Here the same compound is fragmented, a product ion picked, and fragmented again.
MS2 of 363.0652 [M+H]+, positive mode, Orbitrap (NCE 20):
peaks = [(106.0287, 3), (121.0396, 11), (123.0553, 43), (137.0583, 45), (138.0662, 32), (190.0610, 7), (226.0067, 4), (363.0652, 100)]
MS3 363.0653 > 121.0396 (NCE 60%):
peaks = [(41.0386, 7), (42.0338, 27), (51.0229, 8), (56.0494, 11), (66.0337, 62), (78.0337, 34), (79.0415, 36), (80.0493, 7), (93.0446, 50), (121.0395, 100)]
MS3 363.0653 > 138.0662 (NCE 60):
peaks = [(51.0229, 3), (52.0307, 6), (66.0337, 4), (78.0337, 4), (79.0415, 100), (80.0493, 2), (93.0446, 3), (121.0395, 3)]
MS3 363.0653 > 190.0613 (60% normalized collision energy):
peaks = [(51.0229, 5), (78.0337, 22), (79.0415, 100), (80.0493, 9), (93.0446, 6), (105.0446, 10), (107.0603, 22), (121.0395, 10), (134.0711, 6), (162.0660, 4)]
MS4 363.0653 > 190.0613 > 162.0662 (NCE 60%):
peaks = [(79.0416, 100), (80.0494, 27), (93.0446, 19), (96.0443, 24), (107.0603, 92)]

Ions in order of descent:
C16H13ClFN4O3+ -(C10H8ClFN2O2)-> C6H5N2O+
C16H13ClFN4O3+ -(C10H5ClFNO2)-> C6H8N3O+
C16H13ClFN4O3+ -(C7H5ClFNO)-> C9H8N3O2+ -(CO)-> C8H8N3O+
{"formula": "C16H12ClFN4O3", "smiles": "O=C(NNC1CC(=O)N(c2ccc(F)c(Cl)c2)C1=O)c1ccncc1"}
